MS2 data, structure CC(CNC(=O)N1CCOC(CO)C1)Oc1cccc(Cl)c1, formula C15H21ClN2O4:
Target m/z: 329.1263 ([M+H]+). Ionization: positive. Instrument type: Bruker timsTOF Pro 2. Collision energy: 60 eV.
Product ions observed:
mz,intensity
70.0294,99
72.0455,17
72.0813,10
74.0608,30
82.0656,9
86.0597,12
88.0398,40
88.0756,22
100.0757,100
105.0332,12
106.0647,10
114.0561,13
116.0711,8
118.0869,54
121.0286,10
